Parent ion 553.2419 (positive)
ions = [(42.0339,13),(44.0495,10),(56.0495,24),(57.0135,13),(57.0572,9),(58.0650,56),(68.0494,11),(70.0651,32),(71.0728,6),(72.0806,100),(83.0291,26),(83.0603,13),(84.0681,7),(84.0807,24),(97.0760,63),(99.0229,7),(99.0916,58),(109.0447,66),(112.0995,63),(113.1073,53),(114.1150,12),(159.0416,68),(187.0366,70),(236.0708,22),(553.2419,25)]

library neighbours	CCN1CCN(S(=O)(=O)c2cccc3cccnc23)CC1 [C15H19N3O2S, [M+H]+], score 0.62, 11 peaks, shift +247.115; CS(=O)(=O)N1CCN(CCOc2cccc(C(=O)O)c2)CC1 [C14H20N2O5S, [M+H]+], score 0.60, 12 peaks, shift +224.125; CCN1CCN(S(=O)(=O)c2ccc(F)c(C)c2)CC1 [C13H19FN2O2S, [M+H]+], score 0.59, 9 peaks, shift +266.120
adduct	[M+H]+
candidate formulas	C18H41ClN6O9S (+0.4 ppm), C30H31F3N4O3 (-0.4 ppm), C25H37N4O8P (-0.5 ppm), C21H39F3N2O9S (+3.2 ppm), C21H38Cl2F4N6O2 (-4.2 ppm); 226 CHNOPSFCl formulas within 5 ppm
formula	C30H31F3N4O3
class	Anilides
groups	amide; lactam; tertiary amine; benzene ring; piperazine; trifluoromethyl
smiles	CCN1CCN(Cc2ccc(C(=O)Nc3ccc(C)c(Oc4ccc5c(c4)CC(=O)N5)c3)cc2C(F)(F)F)CC1
name	DDR1-IN-1
instrument	Orbitrap ID-X, MSn scans merged into one pseudo-MS2
collision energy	NCE 20/40/45/60 merged
